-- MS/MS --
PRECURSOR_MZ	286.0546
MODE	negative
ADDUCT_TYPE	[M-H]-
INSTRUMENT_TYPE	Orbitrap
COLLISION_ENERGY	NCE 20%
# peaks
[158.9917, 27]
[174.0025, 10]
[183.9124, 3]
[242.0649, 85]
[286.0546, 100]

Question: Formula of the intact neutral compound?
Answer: C12H14FNO4S
Question: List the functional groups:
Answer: carboxylic acid; sulfonamide; benzene ring; piperidine; aryl fluoride
Question: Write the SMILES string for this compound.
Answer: O=C(O)C1CCN(S(=O)(=O)c2ccc(F)cc2)CC1
